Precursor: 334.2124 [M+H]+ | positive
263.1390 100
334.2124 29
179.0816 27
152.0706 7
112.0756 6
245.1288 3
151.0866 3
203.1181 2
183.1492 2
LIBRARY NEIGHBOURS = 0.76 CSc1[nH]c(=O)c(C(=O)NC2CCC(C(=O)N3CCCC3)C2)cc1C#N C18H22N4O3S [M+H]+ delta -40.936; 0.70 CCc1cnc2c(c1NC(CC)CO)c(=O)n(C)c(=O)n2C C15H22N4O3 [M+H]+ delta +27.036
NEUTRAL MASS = 333.2052
FORMULA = C18H27N3O3
SMILES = N1(C(C(=O)OC)c2cccnc2)CCC(CO)(NCC2CC2)CC1
INSTRUMENT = Orbitrap ID-X
COLLISION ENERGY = NCE 20
